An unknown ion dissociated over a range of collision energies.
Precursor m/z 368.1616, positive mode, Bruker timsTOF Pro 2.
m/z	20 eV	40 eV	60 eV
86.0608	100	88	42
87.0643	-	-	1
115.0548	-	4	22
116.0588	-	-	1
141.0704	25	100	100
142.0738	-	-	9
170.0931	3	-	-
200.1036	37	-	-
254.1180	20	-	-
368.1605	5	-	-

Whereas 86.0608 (C4H8NO+) is the most intense fragment under gentle conditions, 141.0704 (C11H9+) prevails under harsh ones.
adduct: [M+H]+
formula: C20H21N3O4
smiles: COCc1nc(C2COCCN2C(=O)Cc2ccc3ccccc3c2)no1
name: 1-{3-[5-(methoxymethyl)-1,2,4-oxadiazol-3-yl]morpholin-4-yl}-2-(naphthalen-2-yl)ethan-1-one
